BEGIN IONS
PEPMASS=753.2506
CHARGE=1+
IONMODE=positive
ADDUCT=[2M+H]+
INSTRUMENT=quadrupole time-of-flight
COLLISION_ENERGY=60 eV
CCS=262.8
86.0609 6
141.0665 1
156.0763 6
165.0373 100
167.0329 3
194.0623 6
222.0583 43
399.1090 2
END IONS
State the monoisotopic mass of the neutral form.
376.1205
What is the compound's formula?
C17H20N4O4S
Assigned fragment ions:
222.0583 C11H12NO2S+, 165.0373 C9H9OS+, 156.0763 C6H10N3O2+, 86.0609 C4H8NO+
Which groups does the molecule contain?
amide, morpholine, thiophene
Enter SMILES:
O=C(NCC(=O)N1CCOCC1c1ncon1)c1cc2c(s1)CCCC2
